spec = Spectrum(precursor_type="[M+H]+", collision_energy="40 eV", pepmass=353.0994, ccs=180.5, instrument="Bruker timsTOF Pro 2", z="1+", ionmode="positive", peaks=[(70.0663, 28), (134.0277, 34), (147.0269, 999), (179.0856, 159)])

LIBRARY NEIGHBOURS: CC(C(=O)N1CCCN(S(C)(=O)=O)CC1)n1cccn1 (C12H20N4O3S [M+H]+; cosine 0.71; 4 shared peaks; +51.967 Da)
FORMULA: C16H20N2O3S2
FRAGMENTS: 147.0269 C9H7S+, 134.0277 C4H8NO2S+
SMILES: CCNS(=O)(=O)C1CCN(C(=O)Cc2csc3ccccc23)C1
